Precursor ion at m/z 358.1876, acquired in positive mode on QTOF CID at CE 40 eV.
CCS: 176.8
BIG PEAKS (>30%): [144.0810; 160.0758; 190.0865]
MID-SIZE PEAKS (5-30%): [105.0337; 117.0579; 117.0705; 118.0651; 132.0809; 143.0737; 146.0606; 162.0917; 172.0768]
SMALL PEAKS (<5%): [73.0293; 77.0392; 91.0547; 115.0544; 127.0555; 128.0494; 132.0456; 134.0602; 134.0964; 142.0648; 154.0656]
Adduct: [M+H]+
Neutral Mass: 357.1801
Formula: C18H23N5O3
Diagnostic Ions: 105.0337 = benzoyl
Smiles: c1ccc(N2CCOCC2)c(C(=O)N2CCOC(c3nc(C)n[nH]3)C2)c1
